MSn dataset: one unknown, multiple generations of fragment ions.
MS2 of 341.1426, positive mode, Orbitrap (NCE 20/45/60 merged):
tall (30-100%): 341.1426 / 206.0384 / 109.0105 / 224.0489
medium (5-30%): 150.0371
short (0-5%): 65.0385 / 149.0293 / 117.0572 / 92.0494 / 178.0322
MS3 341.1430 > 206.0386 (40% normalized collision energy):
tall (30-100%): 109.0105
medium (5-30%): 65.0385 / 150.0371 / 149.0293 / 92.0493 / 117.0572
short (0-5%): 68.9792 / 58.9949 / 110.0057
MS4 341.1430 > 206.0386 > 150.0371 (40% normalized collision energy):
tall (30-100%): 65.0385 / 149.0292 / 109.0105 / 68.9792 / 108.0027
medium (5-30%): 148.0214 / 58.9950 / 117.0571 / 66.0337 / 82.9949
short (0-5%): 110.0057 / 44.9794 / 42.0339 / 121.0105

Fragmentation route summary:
C18H21N4OS+ -(C9H13N)-> C9H8N3OS+ -(CN2O)-> C8H8NS+
How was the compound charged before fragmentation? [M+H]+. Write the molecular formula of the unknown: C18H20N4OS. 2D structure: O=C(NCCCc1ccccc1)c1cc(-c2sc(C)nc2C)[nH]n1.
